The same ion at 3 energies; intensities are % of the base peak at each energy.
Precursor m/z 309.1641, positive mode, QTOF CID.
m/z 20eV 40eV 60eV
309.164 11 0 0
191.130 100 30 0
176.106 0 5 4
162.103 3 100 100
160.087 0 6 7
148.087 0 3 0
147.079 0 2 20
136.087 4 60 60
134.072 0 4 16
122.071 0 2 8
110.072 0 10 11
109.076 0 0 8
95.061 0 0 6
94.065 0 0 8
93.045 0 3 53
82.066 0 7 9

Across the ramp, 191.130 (C10H15N4+) is the base peak at the low end and 162.103 (C9H12N3+) at the high end.
1. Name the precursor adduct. [M+H]+
2. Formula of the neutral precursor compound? C14H18F2N6
3. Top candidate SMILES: Cc1ccnc(N2CCN(Cc3nccn3C(F)F)CC2)n1
